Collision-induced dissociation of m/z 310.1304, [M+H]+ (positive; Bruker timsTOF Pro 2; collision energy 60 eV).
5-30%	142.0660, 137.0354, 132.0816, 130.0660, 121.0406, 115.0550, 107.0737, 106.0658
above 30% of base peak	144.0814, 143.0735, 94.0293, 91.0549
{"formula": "C16H15N5O2", "groups": "amide; phenol; benzene ring; pyridine", "smiles": "c1ccc(O)c(NC(=O)c2nnn(-c3cccc(C)c3)c2C)n1"}
